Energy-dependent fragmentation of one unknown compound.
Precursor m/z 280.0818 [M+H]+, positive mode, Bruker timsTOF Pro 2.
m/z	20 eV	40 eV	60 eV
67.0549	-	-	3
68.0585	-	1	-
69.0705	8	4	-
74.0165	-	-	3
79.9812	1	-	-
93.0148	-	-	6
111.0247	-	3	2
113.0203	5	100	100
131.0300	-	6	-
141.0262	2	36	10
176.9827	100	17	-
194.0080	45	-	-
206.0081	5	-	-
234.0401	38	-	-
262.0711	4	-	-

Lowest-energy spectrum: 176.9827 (C6H3F2O2S+) on top. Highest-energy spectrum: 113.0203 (C6H3F2+) on top.
Top-ranked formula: C11H15F2NO3S. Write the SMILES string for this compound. CCC(CCO)NS(=O)(=O)c1ccc(F)c(F)c1.
